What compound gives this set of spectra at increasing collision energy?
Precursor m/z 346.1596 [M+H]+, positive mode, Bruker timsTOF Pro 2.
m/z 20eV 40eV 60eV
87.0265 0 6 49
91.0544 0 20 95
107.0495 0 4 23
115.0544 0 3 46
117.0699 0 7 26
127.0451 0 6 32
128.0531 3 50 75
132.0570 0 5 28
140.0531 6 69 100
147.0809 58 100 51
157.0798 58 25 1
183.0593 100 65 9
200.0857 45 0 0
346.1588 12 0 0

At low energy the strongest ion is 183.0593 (C8H11N2OS+), but at high energy 140.0531 (C7H10NS+) outgrows it.
Product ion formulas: 200.0857 C8H14N3OS+, 183.0593 C8H11N2OS+, 157.0798 C7H13N2S+, 147.0809 C10H11O+, 140.0531 C7H10NS+, 128.0531 C6H10NS+, 127.0451 C6H9NS+, 117.0699 C9H9+
Chemical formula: C18H23N3O2S
What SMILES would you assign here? COc1cccc2c1CCC2NC(=O)NCCc1nc(C)c(C)s1
Molecule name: 1-[2-(4,5-dimethyl-1,3-thiazol-2-yl)ethyl]-3-(4-methoxy-2,3-dihydro-1H-inden-1-yl)urea
